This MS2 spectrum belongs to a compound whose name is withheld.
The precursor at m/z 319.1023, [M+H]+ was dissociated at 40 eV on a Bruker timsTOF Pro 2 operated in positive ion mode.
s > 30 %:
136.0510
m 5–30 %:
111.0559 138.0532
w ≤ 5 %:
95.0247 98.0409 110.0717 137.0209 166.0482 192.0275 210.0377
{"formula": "C12H13F3N4O3", "smiles": "Cc1nccc(NC(=O)N2CC(C(=O)O)C(C(F)(F)F)C2)n1"}
